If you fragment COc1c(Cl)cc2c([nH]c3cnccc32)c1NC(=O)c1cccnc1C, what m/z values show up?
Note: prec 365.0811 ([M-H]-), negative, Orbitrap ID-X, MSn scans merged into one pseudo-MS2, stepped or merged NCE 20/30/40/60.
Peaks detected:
{"mzs": [166.0408, 194.0354, 208.0510, 230.0119, 258.0065, 270.0663, 272.0220, 285.0771, 306.0426, 307.0505, 313.0719, 314.0796, 322.0613, 333.0534, 350.0557, 365.0793],
 "intensities": [3, 7, 11, 14, 14, 11, 3, 5, 4, 11, 3, 70, 3, 9, 35, 100]}
